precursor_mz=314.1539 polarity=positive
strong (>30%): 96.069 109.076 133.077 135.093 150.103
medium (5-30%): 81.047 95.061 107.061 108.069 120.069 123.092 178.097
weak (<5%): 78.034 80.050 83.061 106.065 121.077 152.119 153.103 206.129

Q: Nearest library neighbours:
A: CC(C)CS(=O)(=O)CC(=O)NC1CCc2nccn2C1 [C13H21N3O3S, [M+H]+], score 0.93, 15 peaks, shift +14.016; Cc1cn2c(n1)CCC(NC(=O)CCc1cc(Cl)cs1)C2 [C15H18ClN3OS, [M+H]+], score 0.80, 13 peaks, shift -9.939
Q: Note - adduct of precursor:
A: [M+H]+
Q: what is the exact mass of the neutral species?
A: 313.1460
Q: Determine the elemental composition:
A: C14H23N3O3S
Q: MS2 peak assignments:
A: 135.093 C8H11N2+; 133.077 C8H9N2+; 109.076 C6H9N2+
Q: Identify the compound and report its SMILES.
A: CCCS(=O)(=O)C(C)C(=O)NC1CCc2nc(C)cn2C1
Q: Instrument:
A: Bruker timsTOF Pro 2
Q: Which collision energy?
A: 60 eV
Q: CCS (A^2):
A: 165.7
